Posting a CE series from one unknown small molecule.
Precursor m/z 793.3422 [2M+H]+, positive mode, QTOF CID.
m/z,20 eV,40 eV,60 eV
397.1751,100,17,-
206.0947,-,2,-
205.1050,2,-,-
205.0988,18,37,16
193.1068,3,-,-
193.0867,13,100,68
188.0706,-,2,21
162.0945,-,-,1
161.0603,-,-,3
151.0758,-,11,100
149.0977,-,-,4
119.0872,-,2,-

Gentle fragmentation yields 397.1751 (C22H25N2O5+) as the main ion, while stronger fragmentation makes 151.0758 (C9H11O2+) the main ion.
Fragments: 397.1751 C22H25N2O5+; 205.0988 C11H13N2O2+; 193.0867 C11H13O3+; 188.0706 C11H10NO2+; 151.0758 C9H11O2+
Formula: C22H24N2O5
Smiles: N(C(=O)c1ccc2c(c1)CCN2C(C)=O)C(CC(=O)OC)c1ccc(OC)cc1
Name: methyl 3-[(1-acetyl-2,3-dihydro-1H-indol-5-yl)formamido]-3-(4-methoxyphenyl)propanoate
